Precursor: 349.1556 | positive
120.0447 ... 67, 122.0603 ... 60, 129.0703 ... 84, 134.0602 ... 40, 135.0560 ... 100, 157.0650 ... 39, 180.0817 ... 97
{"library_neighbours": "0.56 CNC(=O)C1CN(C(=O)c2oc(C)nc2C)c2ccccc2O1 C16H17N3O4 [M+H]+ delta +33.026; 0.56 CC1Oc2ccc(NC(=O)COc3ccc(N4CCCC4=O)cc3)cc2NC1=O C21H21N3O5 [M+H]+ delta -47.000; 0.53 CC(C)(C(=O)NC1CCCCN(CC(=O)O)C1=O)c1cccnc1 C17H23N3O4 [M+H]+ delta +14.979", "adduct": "[M+H]+", "neutral_mass": "348.1474", "formula": "C21H20N2O3", "fragments": "135.0560 C7H7N2O+, 129.0703 C10H9+, 120.0447 C7H6NO+", "instrument": "Orbitrap ID-X", "collision_energy": "60% (normalized)"}
